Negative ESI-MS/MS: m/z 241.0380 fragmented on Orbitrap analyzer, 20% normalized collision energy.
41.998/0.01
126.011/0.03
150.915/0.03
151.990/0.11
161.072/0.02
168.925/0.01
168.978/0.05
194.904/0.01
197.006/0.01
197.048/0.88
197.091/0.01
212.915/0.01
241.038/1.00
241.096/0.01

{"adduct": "[M-H]-", "candidate_formulas": "C5H12Cl2N6O (+1.3 ppm), C6H9F3N4OS (+1.5 ppm), C10H11ClN2O3 (-2.2 ppm), C8H15FO3S2 (+2.5 ppm); 9 CHNOPSFCl formulas within 5 ppm", "formula": "C10H11ClN2O3", "smiles": "CN(C)C(=O)Nc1ccc(C(=O)O)c(Cl)c1"}
